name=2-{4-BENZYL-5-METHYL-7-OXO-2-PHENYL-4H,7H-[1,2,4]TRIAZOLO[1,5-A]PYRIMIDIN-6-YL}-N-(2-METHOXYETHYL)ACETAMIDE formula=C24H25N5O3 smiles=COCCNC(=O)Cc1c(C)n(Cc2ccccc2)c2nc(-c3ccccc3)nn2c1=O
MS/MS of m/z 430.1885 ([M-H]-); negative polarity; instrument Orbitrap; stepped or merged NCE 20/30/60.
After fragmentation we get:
158.0598	587
159.0673	136
169.0521	107
238.0858	62
247.0989	34
249.1140	999
265.0739	32
298.1069	24
329.1400	28
339.1329	196
430.1886	193
